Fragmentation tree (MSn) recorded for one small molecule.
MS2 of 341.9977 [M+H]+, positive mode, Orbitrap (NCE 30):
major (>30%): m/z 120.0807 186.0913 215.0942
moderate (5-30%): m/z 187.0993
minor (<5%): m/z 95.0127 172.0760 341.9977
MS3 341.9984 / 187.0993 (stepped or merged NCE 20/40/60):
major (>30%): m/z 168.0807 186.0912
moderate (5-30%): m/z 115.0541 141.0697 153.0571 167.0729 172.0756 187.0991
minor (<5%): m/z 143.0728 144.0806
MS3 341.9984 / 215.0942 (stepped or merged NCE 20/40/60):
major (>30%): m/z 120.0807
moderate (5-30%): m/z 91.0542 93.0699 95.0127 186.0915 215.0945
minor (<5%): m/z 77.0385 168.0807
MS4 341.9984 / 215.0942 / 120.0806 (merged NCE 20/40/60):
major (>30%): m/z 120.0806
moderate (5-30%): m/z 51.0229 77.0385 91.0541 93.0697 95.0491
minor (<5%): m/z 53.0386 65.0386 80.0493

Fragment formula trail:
C13H13INO2+, minus CIO gives C12H13NO+
C13H13INO2+, minus I gives C13H13NO2+, minus C5H3O2 gives C8H10N+
- Chemical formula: C13H12INO2
- Structure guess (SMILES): Cc1cc(NC(=O)c2ccco2)c(C)cc1I
